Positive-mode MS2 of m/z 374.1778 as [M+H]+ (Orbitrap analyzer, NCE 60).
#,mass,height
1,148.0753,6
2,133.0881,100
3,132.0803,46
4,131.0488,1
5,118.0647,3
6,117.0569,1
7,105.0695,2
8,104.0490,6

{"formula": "C21H27NO3S", "smiles": "CCOc1cc(C)c(C(C)C)cc1S(=O)(=O)N1CCCc2ccccc21"}
